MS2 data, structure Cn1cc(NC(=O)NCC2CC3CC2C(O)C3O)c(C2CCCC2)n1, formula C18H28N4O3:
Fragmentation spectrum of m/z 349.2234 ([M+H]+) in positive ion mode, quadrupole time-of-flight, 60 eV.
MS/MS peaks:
69.0701 10 C5H9+
77.0387 10 C6H5+
81.0448 9 C4H5N2+
91.0546 7 C7H7+
93.0700 10 C7H9+
124.0511 100 C5H6N3O+
135.0920 7 C8H11N2+
192.1137 34 C10H14N3O+
